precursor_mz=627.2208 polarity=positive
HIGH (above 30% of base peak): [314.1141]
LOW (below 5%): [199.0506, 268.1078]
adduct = [2M+H]+
neutral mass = 313.1063
formula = C16H15N3O4
fragments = 314.1141 C16H16N3O4+
smiles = c1c(Oc2cnccn2)cccc1C(=O)N1CCCC1C(=O)O
instrument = Bruker timsTOF Pro 2
collision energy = 20 eV
ccs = 238.9
